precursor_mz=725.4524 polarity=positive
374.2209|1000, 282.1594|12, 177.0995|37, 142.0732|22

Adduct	[2M+Na]+
Formula	C22H29N3O
Fragments	374.2209 C22H29N3NaO+; 177.0995 C8H14N2NaO+
Smiles	CC(c1ccccn1)N(CC(=O)N1CCCCCC1)Cc1ccccc1
Name	1-(azepan-1-yl)-2-{benzyl[1-(pyridin-2-yl)ethyl]amino}ethan-1-one
Instrument	Bruker timsTOF Pro 2
Collision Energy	20/40/60 eV combined
Ccs	260.6
